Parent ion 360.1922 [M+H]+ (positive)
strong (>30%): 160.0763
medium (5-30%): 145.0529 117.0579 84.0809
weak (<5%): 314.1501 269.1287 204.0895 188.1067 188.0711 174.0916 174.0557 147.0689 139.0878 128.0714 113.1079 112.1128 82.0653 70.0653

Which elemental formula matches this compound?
C19H25N3O4
Which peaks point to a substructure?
84.0809 = tetrahydropyridinium (piperidine type)
2D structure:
CCOC(=O)N1CCC(NC(=O)Cn2ccc3cc(OC)ccc32)CC1
MS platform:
Bruker timsTOF Pro 2
Energy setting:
40 eV
CCS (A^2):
189.9
